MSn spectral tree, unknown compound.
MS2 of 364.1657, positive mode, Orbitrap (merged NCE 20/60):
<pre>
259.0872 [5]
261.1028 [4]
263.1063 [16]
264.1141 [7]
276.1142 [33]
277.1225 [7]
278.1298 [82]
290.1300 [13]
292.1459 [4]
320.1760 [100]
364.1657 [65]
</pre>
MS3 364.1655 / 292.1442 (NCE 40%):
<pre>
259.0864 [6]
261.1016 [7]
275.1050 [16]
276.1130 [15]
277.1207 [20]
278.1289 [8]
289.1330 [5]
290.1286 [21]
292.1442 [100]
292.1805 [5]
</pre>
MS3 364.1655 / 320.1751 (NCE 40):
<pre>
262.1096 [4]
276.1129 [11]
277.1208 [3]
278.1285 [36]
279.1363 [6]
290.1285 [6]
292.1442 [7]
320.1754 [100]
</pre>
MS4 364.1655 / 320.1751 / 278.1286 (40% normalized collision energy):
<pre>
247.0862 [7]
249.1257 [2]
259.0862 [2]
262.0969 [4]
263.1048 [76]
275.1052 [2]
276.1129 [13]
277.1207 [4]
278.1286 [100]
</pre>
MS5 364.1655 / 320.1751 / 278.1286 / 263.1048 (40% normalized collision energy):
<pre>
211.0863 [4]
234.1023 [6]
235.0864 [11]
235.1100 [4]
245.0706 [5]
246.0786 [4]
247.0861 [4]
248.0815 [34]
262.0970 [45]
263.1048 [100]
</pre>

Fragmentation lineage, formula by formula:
C21H22N3O3+, minus C3H4O2 gives C18H18N3O+
C21H22N3O3+, minus CO2 gives C20H22N3O+, minus C3H6 gives C17H16N3O+, minus CH3 gives C16H13N3O+
{"adduct": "[M+H]+", "formula": "C21H21N3O3", "class": "Quinoline carboxylic acids", "smiles": "CNc1ncc(-c2ccc3c(=O)c(C(=O)O)cn(C4CC4)c3c2C)cc1C", "name": "Ozenoxacin"}
